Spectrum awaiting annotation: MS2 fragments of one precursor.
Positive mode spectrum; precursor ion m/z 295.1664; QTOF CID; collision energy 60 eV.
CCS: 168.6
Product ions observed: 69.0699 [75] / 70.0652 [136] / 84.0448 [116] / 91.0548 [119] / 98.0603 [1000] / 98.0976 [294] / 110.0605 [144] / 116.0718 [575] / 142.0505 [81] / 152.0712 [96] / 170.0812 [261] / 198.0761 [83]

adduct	[M+H]+
formula	C15H22N2O4
smiles	O=C(O)C1CCN(C(=O)C2CC(=O)N(C3CCCC3)C2)C1
